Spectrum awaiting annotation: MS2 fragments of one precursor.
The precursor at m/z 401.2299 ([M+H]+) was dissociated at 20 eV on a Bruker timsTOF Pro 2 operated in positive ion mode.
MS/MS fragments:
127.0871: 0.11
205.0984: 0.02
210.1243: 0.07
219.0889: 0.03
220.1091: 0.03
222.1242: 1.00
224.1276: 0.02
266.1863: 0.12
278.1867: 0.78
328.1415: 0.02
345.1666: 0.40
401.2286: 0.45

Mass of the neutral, [M+H]+ basis: 401.2299 - 1.0073 = 400.2226 Da
Accurate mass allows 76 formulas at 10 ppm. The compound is C20H28N6O3 (+0.8 ppm, 10 rings plus double bonds).
Reading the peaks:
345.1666 C16H21N6O3+, loss of butene (C4H8)
278.1867 C15H24N3O2+, loss of C5H5N3O
266.1863 C14H24N3O2+, loss of C6H5N3O
222.1242 C11H16N3O2+, loss of C9H13N3O
220.1091 C11H14N3O2+, loss of C9H15N3O
210.1243 C10H16N3O2+, loss of C10H13N3O
127.0871 C6H11N2O+, loss of C14H18N4O2
Rough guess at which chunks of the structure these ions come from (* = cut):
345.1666 *N1C(=O)CC(CNC(=O)c2ccnnc2)C1c1cnn(CCOC)c1
278.1867 *CC1CC(=O)N(C(C)(C)C)C1c1cnn(CCOC)c1
266.1863 *C1CC(=O)N(C(C)(C)C)C1c1cnn(CCOC)c1
222.1242 *CC1CC(=O)N(*)C1c1cnn(CCOC)c1
Final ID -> COCCn1cc(C2C(CNC(=O)c3ccnnc3)CC(=O)N2C(C)(C)C)cn1 | C20H28N6O3
